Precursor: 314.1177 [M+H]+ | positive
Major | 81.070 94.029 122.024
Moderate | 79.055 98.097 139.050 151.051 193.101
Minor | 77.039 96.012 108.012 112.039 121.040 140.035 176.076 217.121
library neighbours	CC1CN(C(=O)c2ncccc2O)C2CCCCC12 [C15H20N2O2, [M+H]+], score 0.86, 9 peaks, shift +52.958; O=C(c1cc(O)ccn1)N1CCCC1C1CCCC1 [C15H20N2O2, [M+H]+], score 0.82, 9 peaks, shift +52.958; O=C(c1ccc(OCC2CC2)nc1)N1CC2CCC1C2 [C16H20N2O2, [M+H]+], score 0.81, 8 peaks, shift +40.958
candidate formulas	C13H19N3O4S (+2.5 ppm), C9H18F2N5O3P (-3.5 ppm), C15H17F2NO4 (-6.8 ppm), C12H22F2NO2PS (+8.7 ppm); 45 CHNOPSFCl formulas within 10 ppm
formula	C13H19N3O4S
fragments	193.101 C7H17N2O2S+, 151.051 C7H7N2O2+, 139.050 C6H7N2O2+, 122.024 C6H4NO2+, 98.097 C6H12N+, 94.029 C5H4NO+, 81.070 C6H9+, 79.055 C6H7+
smiles	CS(=O)(=O)NC1CCCC1CNC(=O)c1ncccc1O
instrument	Bruker timsTOF Pro 2
collision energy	40 eV
ccs	165.9
